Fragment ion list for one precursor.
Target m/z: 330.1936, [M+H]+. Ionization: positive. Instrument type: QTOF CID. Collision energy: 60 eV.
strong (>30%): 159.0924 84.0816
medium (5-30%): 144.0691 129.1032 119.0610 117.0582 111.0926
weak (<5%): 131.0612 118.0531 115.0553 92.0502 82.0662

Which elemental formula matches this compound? C17H23N5O2. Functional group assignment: lactam; urea; benzene ring; pyrazole. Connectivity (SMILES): CC1CCNC(=O)C1NC(=O)NCCc1nn(C)c2ccccc12.
